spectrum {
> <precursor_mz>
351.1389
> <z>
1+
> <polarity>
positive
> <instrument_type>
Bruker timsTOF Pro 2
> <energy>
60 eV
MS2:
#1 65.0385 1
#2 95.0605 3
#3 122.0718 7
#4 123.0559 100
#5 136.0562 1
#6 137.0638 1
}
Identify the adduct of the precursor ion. [M+H]+. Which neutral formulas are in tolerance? C17H20ClFN4O (+1.9 ppm), C11H24F2N2O6S (-2.0 ppm), C12H25F2O7P (+2.9 ppm), C11H21F3N2O7 (+4.4 ppm), C10H16F6N6O (+7.6 ppm); 80 CHNOPSFCl formulas within 10 ppm. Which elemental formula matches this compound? C17H20ClFN4O. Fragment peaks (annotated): 123.0559 C6H7N2O+, 95.0605 C5H7N2+. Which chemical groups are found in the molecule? amide, aniline nitrogen, benzene ring, piperazine, pyrazole, aryl fluoride, aryl chloride. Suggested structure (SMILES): Cc1[nH]nc(C(=O)N2CCN(c3ccc(Cl)c(F)c3)CC2C)c1C.
